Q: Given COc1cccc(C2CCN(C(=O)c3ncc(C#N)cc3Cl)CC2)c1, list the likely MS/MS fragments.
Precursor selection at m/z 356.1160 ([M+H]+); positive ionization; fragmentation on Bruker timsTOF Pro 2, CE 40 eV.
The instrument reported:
tall (>30%): m/z 136.991; 164.986
medium (5-30%): m/z 147.081; 155.001; 160.089; 175.113; 194.012
short (<5%): m/z 91.055; 109.980; 110.061; 121.065; 182.996
